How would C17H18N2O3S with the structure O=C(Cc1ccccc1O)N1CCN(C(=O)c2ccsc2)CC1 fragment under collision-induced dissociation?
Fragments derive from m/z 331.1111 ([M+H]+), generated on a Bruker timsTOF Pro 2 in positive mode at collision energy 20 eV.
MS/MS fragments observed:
above 30% of base peak	110.990 [C5H3OS+], 197.075 [C9H13N2OS+]
5-30%	107.050 [C7H7O+], 199.073, 203.118 [C12H15N2O+], 313.101 [C17H17N2O2S+], 331.112 [C17H19N2O3S+]
below 5%	154.032 [C7H8NOS+]
